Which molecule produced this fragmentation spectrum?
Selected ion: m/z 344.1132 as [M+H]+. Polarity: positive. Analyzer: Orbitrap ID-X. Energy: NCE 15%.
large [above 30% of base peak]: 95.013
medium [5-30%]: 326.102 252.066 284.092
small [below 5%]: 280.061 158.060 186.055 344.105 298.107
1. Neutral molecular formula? C18H17NO6
2. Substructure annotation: ester, lactam, ketone, alcohol, benzene ring, furan
3. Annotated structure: CCOC(=O)CN1C(=O)C(O)(CC(=O)c2ccco2)c2ccccc21
